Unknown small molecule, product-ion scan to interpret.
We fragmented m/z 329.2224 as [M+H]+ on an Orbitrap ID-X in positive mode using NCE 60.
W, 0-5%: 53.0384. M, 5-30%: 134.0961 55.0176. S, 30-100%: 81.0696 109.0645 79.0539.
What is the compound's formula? C20H28N2O2. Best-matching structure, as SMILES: C(CNC(=O)C1C2CCCC21)(c1cccc(C)c1)N1CCOCC1.
